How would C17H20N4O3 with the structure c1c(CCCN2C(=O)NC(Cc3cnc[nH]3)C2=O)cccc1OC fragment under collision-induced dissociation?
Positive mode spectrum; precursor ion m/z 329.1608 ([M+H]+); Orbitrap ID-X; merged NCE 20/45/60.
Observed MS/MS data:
strong (>30%): 110.0711 [C5H8N3+] 136.0504 [C6H6N3O+] 329.1609 [C17H21N4O3+]
medium (5-30%): 81.0444 [C4H5N2+] 83.0601 [C4H7N2+] 121.0646 [C8H9O+] 149.0961 [C10H13O+] 166.1228 [C10H16NO+]
